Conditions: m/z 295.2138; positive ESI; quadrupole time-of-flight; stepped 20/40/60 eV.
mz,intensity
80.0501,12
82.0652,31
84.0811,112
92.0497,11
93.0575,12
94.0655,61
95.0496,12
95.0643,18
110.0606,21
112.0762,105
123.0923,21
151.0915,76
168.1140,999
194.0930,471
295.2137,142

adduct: [M+H]+
formula: C15H26N4O2
smiles: CCC(CC)CNC(=O)N1CCC(c2nc(C)no2)CC1
